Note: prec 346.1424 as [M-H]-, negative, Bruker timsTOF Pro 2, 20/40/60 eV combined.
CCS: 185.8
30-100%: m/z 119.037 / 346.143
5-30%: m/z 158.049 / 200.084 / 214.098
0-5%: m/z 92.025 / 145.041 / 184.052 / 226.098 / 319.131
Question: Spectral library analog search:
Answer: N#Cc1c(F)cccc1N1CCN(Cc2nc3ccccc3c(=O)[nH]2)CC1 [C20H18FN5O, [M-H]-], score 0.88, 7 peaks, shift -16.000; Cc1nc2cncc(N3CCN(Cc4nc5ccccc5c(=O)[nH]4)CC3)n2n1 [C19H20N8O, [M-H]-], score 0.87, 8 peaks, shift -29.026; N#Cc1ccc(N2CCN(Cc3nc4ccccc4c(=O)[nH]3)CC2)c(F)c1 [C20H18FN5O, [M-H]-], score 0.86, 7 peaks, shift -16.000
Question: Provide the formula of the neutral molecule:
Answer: C18H17N7O
Question: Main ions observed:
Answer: 200.084 C11H10N3O-; 158.049 C7H4N5-; 119.037 C5H3N4-
Question: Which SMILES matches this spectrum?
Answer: c1(N2CCN(Cc3nc4ccccc4c(=O)[nH]3)CC2)nccnc1C#N
